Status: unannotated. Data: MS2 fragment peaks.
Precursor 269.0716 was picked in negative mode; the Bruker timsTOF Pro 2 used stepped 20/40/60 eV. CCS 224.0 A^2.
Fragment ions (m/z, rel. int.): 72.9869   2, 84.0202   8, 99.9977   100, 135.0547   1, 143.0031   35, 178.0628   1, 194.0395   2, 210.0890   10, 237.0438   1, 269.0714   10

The [M-H]- assignment implies a neutral mass of 269.0716 + 1.0073 = 270.0789 Da.
Accurate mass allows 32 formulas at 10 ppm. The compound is C10H14N4O3S (+0.8 ppm, 6 rings plus double bonds).
Interpretation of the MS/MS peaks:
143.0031 C3H3N4OS-, loss of C7H10O2
99.9977 C2H2N3S-, loss of C8H11NO3
Fragment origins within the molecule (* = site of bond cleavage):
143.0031 *NC(=O)Nc1nncs1
99.9977 *Nc1nncs1
The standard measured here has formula C10H14N4O3S and structure COC(=O)CC1(NC(=O)Nc2nncs2)CCC1.
